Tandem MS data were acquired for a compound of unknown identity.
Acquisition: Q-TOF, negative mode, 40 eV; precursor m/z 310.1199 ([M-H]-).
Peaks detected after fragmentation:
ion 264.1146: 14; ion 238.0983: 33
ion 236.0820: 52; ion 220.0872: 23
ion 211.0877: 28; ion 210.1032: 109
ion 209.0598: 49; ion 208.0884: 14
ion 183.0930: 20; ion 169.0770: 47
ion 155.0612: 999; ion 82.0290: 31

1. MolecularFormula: C17H17N3O3
2. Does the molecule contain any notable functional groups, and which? carboxylic acid; amide; benzene ring; pyrimidine
3. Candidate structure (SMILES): O=C(O)CN(C(=O)c1cnc(-c2ccccc2)nc1)C1CCC1
4. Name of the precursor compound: 2-[N-cyclobutyl-1-(2-phenylpyrimidin-5-yl)formamido]acetic acid
